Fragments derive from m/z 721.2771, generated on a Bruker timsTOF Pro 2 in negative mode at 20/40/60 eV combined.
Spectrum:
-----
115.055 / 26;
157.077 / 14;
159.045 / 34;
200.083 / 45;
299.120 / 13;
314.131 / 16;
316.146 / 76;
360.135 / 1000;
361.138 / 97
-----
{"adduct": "[2M-H]-", "neutral_mass": "361.1426", "formula": "C21H19N3O3", "fragments": "360.135 C21H18N3O3-; 316.146 C20H18N3O-; 200.083 C11H10N3O-", "smiles": "O=C(NC1(C(=O)O)Cc2ccccc2C1)c1cnn(Cc2ccccc2)c1"}
